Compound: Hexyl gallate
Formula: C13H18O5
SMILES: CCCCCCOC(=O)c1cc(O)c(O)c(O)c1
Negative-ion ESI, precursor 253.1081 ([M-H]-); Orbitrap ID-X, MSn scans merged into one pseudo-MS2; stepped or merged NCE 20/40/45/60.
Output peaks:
#1 253.1073 100 = C13H17O5-
#2 125.0242 57 = C6H5O3-
#3 124.0164 37 = C6H4O3-
#4 140.0114 28 = C6H4O4-
#5 139.0036 19 = C6H3O4-
#6 169.0141 12 = C7H5O5-
#7 111.0087 11
#8 78.0109 6 = C5H2O-
#9 41.0031 6 = C2HO-
#10 65.0031 5 = C4HO-
#11 79.0188 4 = C5H3O-
#12 69.0344 4 = C4H5O-
